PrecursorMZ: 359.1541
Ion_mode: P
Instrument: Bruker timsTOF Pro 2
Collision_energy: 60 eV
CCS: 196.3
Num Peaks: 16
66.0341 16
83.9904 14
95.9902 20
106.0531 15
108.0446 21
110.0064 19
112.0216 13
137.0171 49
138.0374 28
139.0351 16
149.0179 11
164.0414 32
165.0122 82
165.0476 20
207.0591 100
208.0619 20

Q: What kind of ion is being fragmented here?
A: [M+H]+
Q: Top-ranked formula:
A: C18H22N4O2S
Q: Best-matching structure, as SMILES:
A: CC(C)c1nn(C)c2sc(C(=O)Nc3ccc(OCCN)cc3)cc12
